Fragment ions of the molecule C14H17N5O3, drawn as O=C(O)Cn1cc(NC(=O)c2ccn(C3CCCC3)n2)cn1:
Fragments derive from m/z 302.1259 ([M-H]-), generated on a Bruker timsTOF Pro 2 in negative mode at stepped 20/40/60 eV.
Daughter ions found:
190.0732 100 C8H8N5O-
302.1260 66 C14H16N5O3-
258.1356 63 C13H16N5O-
178.0985 14 C9H12N3O-
135.0921 12 C8H11N2-
241.1091 10 C13H13N4O-
108.0811 8
122.0352 5 C5H4N3O-
